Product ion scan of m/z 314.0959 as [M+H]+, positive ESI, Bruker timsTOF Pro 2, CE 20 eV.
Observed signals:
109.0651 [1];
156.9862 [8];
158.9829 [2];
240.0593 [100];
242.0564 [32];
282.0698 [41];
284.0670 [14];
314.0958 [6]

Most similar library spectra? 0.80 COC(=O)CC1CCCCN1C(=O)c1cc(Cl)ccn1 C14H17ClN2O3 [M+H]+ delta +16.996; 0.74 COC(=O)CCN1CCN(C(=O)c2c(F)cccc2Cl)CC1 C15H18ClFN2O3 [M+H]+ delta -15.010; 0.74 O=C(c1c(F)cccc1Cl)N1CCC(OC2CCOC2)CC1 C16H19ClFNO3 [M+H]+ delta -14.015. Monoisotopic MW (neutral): 313.0881. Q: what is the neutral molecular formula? C15H17ClFNO3. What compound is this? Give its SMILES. COC(=O)CC1CCCCN1C(=O)c1cc(Cl)ccc1F. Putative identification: methyl 2-[1-(5-chloro-2-fluorobenzoyl)piperidin-2-yl]acetate.
